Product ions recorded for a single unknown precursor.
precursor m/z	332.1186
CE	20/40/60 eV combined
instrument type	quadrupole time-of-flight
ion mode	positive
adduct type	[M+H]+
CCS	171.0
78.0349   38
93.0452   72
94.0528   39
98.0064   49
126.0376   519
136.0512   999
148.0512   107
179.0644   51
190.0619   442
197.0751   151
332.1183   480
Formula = C15H17N5O2S
Smiles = O=C(CCn1nc2ccccn2c1=O)NCCCc1nccs1
